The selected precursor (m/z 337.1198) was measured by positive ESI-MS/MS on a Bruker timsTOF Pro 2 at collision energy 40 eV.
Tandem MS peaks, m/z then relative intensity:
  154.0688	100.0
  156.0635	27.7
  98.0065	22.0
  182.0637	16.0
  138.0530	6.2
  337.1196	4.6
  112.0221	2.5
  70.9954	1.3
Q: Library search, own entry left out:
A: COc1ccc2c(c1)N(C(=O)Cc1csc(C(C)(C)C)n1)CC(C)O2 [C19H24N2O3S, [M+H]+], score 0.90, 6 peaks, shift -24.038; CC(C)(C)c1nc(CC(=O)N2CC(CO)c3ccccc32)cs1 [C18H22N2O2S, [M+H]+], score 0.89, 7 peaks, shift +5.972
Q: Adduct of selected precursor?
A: [M+H]+
Q: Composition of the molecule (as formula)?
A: C14H19F3N2O2S
Q: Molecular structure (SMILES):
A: CC(C)(C)c1nc(CC(=O)N2CCC(O)(C(F)(F)F)C2)cs1
